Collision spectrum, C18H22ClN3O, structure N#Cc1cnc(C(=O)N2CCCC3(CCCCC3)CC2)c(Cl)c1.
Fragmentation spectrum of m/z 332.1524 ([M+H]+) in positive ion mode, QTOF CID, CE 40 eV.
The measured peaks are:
67.055=0.08 "C5H7+" / 79.055=0.03 "C6H7+" / 81.070=0.18 "C6H9+" / 83.086=0.03 "C6H11+" / 95.086=0.29 "C7H11+" / 109.101=0.20 "C8H13+"
136.990=0.82 "C6H2ClN2+" / 155.001=0.07 "C6H4ClN2O+" / 164.985=1.00 "C7H2ClN2O+" / 166.159=0.03 "C11H20N+" / 182.012=0.11 "C7H5ClN3O+" / 182.996=0.05
194.012=0.29 "C8H5ClN3O+" / 332.153=0.10 "C18H23ClN3O+"
Collision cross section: 181.7
